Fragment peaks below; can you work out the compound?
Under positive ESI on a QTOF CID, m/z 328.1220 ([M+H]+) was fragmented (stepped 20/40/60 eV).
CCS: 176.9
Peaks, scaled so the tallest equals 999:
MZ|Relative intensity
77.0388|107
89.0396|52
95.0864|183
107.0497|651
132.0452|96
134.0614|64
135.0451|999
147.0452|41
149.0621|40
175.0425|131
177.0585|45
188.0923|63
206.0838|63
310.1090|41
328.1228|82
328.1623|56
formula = C15H21NO5S
smiles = O=C(O)c1ccc(CNS(=O)(=O)CCC2CCOCC2)cc1
name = 4-{[2-(oxan-4-yl)ethanesulfonamido]methyl}benzoic acid
